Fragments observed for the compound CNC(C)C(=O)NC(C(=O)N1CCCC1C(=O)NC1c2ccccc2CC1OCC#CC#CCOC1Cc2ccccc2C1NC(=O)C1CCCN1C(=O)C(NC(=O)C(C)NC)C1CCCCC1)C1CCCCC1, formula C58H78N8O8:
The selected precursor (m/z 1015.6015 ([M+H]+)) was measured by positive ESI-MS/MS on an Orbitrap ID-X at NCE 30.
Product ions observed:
58.0651; 42 (C3H8N+) | 70.0650; 93 (C4H8N+) | 132.0808; 49 | 197.1648; 57 (C11H21N2O+) | 224.1077; 58 | 225.1600; 93 (C12H21N2O2+) | 567.2972; 100 (C34H39N4O4+)
